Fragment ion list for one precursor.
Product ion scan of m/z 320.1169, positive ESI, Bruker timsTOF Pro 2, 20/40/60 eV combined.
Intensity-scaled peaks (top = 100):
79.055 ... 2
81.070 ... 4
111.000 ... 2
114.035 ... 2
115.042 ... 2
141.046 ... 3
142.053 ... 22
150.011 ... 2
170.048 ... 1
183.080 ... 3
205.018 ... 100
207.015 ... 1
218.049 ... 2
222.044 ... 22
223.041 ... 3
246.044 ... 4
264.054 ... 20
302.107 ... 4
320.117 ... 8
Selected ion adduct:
[M+H]+
Formula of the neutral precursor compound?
C16H18ClN3O2
What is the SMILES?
CC1(C)CC(NC(=O)c2ccn(-c3ccc(Cl)cc3)n2)CO1
What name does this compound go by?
1-(4-chlorophenyl)-N-(5,5-dimethyloxolan-3-yl)-1H-pyrazole-3-carboxamide
